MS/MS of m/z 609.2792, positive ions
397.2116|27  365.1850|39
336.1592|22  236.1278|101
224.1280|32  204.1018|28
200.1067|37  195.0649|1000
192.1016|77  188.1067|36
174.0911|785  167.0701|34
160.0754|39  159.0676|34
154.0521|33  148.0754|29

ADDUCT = [M+H]+
CANDIDATE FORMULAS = C26H49Cl2F2N2O5P (-0.8 ppm), C33H40N2O9 (-2.4 ppm), C18H42Cl2F4N10O4 (+2.6 ppm), C17H42ClF4N10O5P (+2.8 ppm), C32H44ClF2N2O3P (-4.4 ppm); 287 CHNOPSFCl formulas within 5 ppm
FORMULA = C33H40N2O9
RDBE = 15
CLASS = Alkaloids and derivatives / Yohimbine alkaloids
GROUPS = ester; methoxy; tertiary amine; benzene ring; indole; piperidine
SMILES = c1(OC)c(OC)cc(C(=O)OC2CC3CN4CCc5c([nH]c6cc(OC)ccc56)C4CC3C(C(=O)OC)C2OC)cc1OC
NAME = reserpine
INSTRUMENT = Orbitrap ID-X
COLLISION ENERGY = NCE 45
